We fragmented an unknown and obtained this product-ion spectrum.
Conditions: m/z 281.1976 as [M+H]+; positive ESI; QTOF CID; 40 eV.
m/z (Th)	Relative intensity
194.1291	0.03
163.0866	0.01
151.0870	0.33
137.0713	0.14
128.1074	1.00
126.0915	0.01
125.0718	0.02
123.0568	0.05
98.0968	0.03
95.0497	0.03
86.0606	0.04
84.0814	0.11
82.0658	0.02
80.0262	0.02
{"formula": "C14H24N4O2", "smiles": "COc1ccc(CN(C)C(C)CN2CCOCC2)nn1", "name": "[(6-methoxypyridazin-3-yl)methyl](methyl)[1-(morpholin-4-yl)propan-2-yl]amine"}
